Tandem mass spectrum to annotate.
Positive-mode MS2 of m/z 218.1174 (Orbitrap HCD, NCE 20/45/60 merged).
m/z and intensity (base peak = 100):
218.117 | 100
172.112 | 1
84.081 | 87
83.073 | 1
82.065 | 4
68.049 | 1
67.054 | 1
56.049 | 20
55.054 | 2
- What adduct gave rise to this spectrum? [M+H]+
- Formula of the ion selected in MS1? C13H16NO2+
- MS2 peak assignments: 84.081 C5H10N+, 82.065 C5H8N+, 56.049 C3H6N+
- Assign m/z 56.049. C3H6N+
- Informative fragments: 84.081 = tetrahydropyridinium (piperidine type)
- Molecular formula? C13H15NO2
- SMILES: O=C1C=C2C=CC3CC2(O1)C1CCCCN31
- What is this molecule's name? Securinine
- List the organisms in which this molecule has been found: Flueggea suffruticosa, Flueggea virosa, among others
